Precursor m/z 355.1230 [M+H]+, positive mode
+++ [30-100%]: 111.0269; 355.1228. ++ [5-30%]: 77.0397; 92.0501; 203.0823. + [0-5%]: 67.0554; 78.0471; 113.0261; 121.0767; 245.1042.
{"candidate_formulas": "C18H18N4O2S (+1.9 ppm), C12H23ClN4O4S (+8.1 ppm), C14H14N10S (+9.5 ppm); 96 CHNOPSFCl formulas within 10 ppm", "formula": "C18H18N4O2S", "rdbe": "12", "groups": "lactam; pyridine; thiophene", "smiles": "Cc1ccc(Cc2noc(C3CC(=O)N(Cc4ccccn4)C3)n2)s1", "instrument": "Bruker timsTOF Pro 2", "collision_energy": "20/40/60 eV combined", "ccs": "176.1"}
